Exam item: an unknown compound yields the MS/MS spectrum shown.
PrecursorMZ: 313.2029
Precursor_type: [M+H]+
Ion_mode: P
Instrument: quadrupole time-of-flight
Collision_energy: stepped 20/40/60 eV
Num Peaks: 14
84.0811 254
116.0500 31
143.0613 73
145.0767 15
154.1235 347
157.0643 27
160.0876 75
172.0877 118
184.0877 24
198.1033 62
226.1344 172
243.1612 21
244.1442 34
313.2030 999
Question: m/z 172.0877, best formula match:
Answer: C10H10N3+
Question: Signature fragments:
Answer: 84.0811 = tetrahydropyridinium (piperidine type)
Question: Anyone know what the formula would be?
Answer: C18H24N4O
Question: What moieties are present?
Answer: amide; aniline nitrogen; benzene ring; piperidine; pyrimidine
Question: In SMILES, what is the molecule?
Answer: C(=O)(NC1CCCN(c2ncnc3c(C)cccc23)C1)C(C)C
